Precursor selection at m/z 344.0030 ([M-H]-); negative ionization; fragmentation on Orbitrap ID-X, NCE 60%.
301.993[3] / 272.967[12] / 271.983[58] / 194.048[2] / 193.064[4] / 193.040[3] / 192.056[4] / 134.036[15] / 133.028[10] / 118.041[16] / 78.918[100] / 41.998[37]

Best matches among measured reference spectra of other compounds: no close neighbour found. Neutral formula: C15H12BrN3O2. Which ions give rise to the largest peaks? 271.983 C12H7BrN3-; 134.036 C6H4N3O-; 118.041 C6H4N3-; 78.918 Br-; 41.998 CNO-. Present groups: amide; lactam; benzene ring; pyridine; aryl bromide. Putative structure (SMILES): O=C1CCN(C(=O)c2ccc(Br)cc2)c2cnccc2N1.
